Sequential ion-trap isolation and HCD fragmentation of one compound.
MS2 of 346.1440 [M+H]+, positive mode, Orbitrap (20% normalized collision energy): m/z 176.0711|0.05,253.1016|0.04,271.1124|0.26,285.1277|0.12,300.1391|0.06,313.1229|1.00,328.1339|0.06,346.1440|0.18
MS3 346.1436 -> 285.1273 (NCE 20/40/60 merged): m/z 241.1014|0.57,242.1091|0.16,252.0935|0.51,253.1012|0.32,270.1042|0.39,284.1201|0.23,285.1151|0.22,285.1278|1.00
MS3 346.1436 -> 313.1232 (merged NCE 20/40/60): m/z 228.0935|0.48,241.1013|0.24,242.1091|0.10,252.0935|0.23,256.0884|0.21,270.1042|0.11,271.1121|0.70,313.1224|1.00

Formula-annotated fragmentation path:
C22H20NO3+ -(CH3NO2)-> C21H17O+
C22H20NO3+ -(H3NO)-> C22H17O2+
- Which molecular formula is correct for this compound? C22H19NO3
- Known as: HDAC8-IN-1
- SMILES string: COc1ccc(C=CC(=O)NO)c(-c2ccc(-c3ccccc3)cc2)c1
